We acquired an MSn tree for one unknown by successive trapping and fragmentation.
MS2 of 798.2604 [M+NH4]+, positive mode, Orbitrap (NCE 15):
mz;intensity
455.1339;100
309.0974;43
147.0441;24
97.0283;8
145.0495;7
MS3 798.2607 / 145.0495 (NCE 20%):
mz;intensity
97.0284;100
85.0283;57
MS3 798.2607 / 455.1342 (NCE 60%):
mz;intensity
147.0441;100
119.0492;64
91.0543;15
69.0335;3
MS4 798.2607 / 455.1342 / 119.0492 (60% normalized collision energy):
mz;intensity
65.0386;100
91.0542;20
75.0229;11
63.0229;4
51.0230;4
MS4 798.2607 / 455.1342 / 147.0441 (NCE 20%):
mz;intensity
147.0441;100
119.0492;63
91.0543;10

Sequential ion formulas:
C39H44NO17+, minus C33H35NO13 gives C6H9O4+
C39H44NO17+, minus C15H21NO8 gives C24H23O9+, minus C16H16O8 gives C8H7O+
C39H44NO17+, minus C15H21NO8 gives C24H23O9+, minus C15H16O7 gives C9H7O2+
Give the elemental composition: C39H40O17. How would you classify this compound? Hydroxycinnamic acids and derivatives. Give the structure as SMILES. O=C(C=Cc1ccc(O)cc1)OCC1OC(OC2(CO)OC(CO)C(OC(=O)C=Cc3ccc(O)cc3)C2O)C(OC(=O)C=Cc2ccc(O)cc2)C(O)C1O. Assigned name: Myricadenin A.
